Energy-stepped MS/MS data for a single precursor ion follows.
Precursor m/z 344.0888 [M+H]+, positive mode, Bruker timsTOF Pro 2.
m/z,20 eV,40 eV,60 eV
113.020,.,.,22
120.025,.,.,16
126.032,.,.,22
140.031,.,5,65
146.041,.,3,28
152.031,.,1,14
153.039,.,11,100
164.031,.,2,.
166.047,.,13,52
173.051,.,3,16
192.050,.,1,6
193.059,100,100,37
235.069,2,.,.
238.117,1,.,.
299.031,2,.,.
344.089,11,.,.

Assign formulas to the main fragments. 193.059 C10H7F2N2+, 173.051 C10H6FN2+, 113.020 C6H3F2+. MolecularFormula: C14H15F2N3O3S. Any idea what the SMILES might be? CN(C)C(=O)CS(=O)(=O)Cc1ccn(-c2ccc(F)cc2F)n1.
